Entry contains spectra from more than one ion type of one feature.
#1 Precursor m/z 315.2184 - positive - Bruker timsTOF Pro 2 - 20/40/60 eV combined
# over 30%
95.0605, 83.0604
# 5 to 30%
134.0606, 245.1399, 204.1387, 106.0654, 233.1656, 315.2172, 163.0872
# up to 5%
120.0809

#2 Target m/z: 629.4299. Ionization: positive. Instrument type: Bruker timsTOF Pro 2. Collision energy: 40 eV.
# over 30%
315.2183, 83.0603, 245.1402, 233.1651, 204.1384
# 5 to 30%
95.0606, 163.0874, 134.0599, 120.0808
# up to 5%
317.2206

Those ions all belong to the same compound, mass 314.2111 from 315.2184 as [M+H]+, 314.2113 from 629.4299 as [2M+H]+.
Formula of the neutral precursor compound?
C18H26N4O
MS2 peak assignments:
from the [M+H]+ precursor, 245.1399 C13H17N4O+; 204.1387 C13H18NO+; 134.0606 C8H8NO+; 95.0605 C5H7N2+; 83.0604 C4H7N2+
What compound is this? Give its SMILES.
Cc1c(NC(C)C(C)C)cccc1C(=O)NCc1cnn(C)c1
